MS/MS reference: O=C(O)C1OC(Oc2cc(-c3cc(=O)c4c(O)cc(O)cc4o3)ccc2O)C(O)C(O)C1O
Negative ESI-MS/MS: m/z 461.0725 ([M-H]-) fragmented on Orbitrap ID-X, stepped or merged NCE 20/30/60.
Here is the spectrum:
285.0396 100 C15H9O6-
461.0717 27 C21H17O12-
133.0296 9 C8H5O2-
151.0038 8 C7H3O4-
175.0401 5 C10H7O3-
199.0400 4
149.0245 3 C8H5O3-
217.0504 2
113.0241 2 C5H5O3-
